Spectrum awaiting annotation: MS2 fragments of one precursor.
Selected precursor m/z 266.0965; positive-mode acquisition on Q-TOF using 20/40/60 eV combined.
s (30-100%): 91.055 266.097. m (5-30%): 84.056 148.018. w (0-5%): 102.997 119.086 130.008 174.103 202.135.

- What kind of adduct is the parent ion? [M+H]+
- Determine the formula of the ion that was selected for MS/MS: C12H16N3O2S+
- Peak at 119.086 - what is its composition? C9H11+
- Lost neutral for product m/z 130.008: C9H12O
- Which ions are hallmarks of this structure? 91.055 = benzyl/tropylium
- Candidate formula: C12H15N3O2S
- Index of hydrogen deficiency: 7
- Structure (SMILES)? Cn1cnnc1S(=O)(=O)CCCc1ccccc1
- Exam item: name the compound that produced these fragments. 4-methyl-3-(3-phenylpropanesulfonyl)-4H-1,2,4-triazole
